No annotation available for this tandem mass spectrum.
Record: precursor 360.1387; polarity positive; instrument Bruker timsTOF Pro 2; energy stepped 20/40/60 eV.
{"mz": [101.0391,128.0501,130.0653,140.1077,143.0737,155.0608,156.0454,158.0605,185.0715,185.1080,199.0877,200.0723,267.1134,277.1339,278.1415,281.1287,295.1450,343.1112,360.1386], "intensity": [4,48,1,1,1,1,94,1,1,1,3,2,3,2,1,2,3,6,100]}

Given [M+H]+, one obtains M = 360.1387 - 1.0073 = 359.1314 Da.
Formula: C18H21N3O3S, +3.0 ppm, RDBE 10 (one of 78 candidates at 10 ppm).
Annotated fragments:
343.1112 C18H19N2O3S+, loss of ammonia (H3N)
295.1450 C18H19N2O2+, loss of H3NOS
267.1134 C16H15N2O2+, loss of C2H7NOS
199.0877 C12H11N2O+, loss of C6H11NO2S
156.0454 C10H6NO+, loss of C8H16N2O2S
128.0501 C9H6N+, loss of C9H16N2O3S
Annotation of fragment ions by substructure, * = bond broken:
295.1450 *CCC1(CC*)CN(C(=O)c2ccc3ccncc3c2)CCO1
156.0454 *C(=O)c1ccc2ccncc2c1
128.0501 *c1ccc2ccncc2c1
Formula C18H21N3O3S - structure N=S1(=O)CCC2(CC1)CN(C(=O)c1ccc3ccncc3c1)CCO2.
